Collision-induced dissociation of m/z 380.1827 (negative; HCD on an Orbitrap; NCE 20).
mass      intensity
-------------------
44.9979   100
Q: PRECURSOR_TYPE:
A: [M+HCOO]-
Q: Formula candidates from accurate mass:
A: C17H25N3O4 (0.0 ppm), C11H26N7O3P (+3.1 ppm), C10H22F5N7 (-3.5 ppm), C10H22FN9O3 (+4.6 ppm), C15H30NO5P (-5.0 ppm); 14 CHNOPSFCl formulas within 5 ppm
Q: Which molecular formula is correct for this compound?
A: C17H25N3O4
Q: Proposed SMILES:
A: C1(O)CCC(NC(=O)NC2CCN(C(=O)c3ccco3)CC2)CC1
